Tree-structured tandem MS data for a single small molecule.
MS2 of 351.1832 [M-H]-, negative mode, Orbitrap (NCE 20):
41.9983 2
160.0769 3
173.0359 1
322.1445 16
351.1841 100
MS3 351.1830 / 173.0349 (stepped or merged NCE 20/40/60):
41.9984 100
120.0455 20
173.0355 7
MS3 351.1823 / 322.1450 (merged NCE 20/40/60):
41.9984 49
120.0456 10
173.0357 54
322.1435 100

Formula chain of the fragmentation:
C20H23N4O2-, minus C11H18N2 gives C9H5N2O2-
C20H23N4O2-, minus C2H5 gives C18H18N4O2-
1. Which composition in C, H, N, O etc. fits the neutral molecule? C20H24N4O2
2. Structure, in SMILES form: c12c(nn(C)c1CNC(=O)c1cccc(C(=O)NC3CC3)c1)CCCC2
